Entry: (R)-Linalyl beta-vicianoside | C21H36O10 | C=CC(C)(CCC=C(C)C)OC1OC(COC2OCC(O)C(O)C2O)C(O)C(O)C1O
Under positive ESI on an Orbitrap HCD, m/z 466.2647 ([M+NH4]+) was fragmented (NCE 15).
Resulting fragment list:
strong, over 30%:
81.0696, 137.1323, 295.1027
medium, 5 to 30%:
115.0388, 133.0494, 145.0494, 163.0600, 259.0811
